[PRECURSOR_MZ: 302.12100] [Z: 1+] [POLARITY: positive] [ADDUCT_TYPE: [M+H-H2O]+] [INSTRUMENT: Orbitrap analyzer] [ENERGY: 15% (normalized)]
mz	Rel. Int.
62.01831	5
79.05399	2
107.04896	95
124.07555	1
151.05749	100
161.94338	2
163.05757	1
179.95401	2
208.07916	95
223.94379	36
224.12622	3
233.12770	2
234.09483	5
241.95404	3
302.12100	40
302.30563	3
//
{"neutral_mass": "319.1242", "formula": "C17H21NO3S", "fragments": "234.09483 C13H16NOS+, 208.07916 C11H14NOS+, 151.05749 C9H11S+, 107.04896 C7H7O+", "smiles": "O=C(NCCC(O)c1ccco1)C1(c2cccs2)CCCC1"}
